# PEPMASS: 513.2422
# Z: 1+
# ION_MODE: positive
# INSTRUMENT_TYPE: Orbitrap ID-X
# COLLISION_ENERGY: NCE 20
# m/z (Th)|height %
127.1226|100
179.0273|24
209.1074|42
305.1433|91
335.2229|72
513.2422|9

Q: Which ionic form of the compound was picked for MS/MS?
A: [M+H]+
Q: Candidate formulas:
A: C34H34F2S (0.0 ppm), C29H32N6OS (-1.8 ppm), C32H28N6O (+4.8 ppm); 152 CHNOPSFCl formulas within 5 ppm
Q: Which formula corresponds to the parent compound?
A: C29H32N6OS
Q: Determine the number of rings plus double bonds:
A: 17
Q: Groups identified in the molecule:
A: amide, tertiary amine, benzene ring, piperidine, imidazole, thiazole, pyrimidine
Q: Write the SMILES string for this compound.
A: Cc1cc(-c2ccc3c(c2)CCC3N2CC3(CCN(C(=O)Cc4cn5cc(C)sc5n4)CC3)C2)ncn1
